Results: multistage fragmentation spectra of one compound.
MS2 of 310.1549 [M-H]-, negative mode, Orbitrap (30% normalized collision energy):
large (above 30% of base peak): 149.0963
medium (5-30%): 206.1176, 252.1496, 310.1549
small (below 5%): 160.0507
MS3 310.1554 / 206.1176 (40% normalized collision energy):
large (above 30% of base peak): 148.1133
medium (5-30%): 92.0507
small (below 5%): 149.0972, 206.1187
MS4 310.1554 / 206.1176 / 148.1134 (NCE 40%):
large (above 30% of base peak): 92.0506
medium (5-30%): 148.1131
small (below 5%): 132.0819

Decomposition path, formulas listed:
C18H20N3O2-, minus C6H4N2 gives C12H16NO2-, minus C2H2O2 gives C10H14N-
FORMULA: C18H21N3O2
SMILES: CC(C)(C)c1ccccc1OCC(=O)NN=Cc1ccncc1
